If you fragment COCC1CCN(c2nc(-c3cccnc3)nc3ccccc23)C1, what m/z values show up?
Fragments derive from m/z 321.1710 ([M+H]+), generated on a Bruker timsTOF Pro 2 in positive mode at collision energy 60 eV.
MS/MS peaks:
{"data": [[78.0342, 70, "C5H4N+"], [102.0342, 124], [104.0495, 64], [105.0451, 109], [118.0528, 68], [129.0455, 166, "C8H5N2+"], [156.0561, 125, "C9H6N3+"], [181.0769, 258, "C12H9N2+"], [206.0724, 737, "C13H8N3+"], [207.0791, 416], [208.0875, 473, "C13H10N3+"], [221.0872, 67], [222.1004, 101], [223.0993, 66, "C13H11N4+"], [234.0928, 182], [235.0987, 999, "C14H11N4+"], [247.0995, 114, "C15H11N4+"], [249.1139, 93, "C15H13N4+"], [261.1148, 60, "C16H13N4+"], [289.1457, 67, "C18H17N4+"]]}
CCS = 179.1
